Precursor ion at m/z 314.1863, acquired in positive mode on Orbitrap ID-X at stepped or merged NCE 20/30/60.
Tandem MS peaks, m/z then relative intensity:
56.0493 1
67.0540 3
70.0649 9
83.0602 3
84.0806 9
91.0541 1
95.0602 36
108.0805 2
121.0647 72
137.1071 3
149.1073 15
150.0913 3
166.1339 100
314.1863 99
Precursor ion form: [M+H]+. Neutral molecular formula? C18H23N3O2. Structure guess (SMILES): COc1ccc(CC(=O)N2CCCC(c3cnn(C)c3)C2)cc1.
